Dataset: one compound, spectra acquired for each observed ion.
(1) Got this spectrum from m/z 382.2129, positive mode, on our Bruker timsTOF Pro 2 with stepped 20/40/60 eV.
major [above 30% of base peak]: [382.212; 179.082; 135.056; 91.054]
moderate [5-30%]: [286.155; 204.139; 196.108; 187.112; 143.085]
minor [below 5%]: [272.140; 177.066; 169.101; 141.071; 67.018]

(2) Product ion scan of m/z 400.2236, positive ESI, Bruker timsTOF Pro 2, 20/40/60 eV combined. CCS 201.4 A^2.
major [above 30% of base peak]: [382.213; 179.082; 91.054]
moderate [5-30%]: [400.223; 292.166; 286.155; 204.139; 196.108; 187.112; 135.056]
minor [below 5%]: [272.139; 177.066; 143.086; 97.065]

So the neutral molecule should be 399.2162 from 382.2129 as [M+H-H2O]+; 399.2163 from 400.2236 as [M+H]+.
Predicted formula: C22H29N3O4
MS2 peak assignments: from the [M+H]+ precursor, 382.213 C22H28N3O3+; 204.139 C13H18NO+; 179.082 C9H11N2O2+; 135.056 C7H7N2O+; 91.054 C7H7+
Structure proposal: CC1Cc2c(C(=O)N(Cc3ccccc3)CC3(O)CCOCC3)n[nH]c2C(C)O1
